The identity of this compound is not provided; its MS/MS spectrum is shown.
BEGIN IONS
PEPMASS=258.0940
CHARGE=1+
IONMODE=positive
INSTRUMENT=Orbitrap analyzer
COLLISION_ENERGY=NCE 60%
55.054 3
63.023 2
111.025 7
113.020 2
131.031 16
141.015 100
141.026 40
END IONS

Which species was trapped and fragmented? [M+H]+
What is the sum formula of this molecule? C12H13F2NO3
Suggested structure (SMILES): O=C(O)CCCCNC(=O)c1cc(F)ccc1F
